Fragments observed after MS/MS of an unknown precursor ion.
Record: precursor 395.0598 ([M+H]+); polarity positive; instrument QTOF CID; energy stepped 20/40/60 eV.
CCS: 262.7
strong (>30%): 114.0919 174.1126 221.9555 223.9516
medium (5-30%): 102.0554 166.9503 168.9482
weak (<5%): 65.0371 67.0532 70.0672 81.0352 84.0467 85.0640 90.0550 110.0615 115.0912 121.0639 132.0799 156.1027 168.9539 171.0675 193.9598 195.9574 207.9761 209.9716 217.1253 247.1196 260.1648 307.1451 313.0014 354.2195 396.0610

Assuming [M+H]+, what neutral mass results? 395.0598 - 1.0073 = 394.0525 Da.
Allowing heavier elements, C17H19BrN2O4 fits at -0.8 ppm (RDBE 9).
Interpretation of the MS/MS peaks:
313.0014 C15H10BrN2O+, loss of C2H10O3
221.9555 C9H5BrNO+, loss of C8H15NO3
174.1126 C8H16NO3+, loss of C9H4BrNO
156.1027 C8H14NO2+, loss of C9H6BrNO2
114.0919 C6H12NO+, loss of C11H8BrNO3
102.0554 C4H8NO2+, loss of C13H12BrNO2
70.0672 C4H8N+, loss of C13H12BrNO4
65.0371 C5H5+, loss of C12H15BrN2O4
Give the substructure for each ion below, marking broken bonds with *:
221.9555 *C(=O)c1cc2cc(Br)ccc2[nH]1
174.1126 *N(CCC(=O)O)C1CCOCC1
114.0919 *CN(*)C1CCOCC1
Pretty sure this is O=C(O)CCN(C(=O)c1cc2cc(Br)ccc2[nH]1)C1CCOCC1 - formula checks out as C17H19BrN2O4.
